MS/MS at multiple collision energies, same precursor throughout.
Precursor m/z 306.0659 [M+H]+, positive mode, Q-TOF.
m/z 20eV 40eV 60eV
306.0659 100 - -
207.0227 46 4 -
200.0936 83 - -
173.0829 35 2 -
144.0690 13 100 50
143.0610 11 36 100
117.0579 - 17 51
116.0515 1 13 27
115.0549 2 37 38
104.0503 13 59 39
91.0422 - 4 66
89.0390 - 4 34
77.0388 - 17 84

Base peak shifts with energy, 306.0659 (C12H12N5O3S+) first, then 143.0610 (C9H7N2+) at the top of the ramp.
Question: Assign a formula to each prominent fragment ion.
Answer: 207.0227 C9H7N2O2S+, 144.0690 C9H8N2+, 143.0610 C9H7N2+, 77.0388 C6H5+
Question: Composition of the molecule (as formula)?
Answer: C12H11N5O3S
Question: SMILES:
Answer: c1(NS(=O)(=O)c2cnn(-c3ccccc3)c2)noc(C)n1
Question: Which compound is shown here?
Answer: N-(5-methyl-1,2,4-oxadiazol-3-yl)-1-phenyl-1H-pyrazole-4-sulfonamide
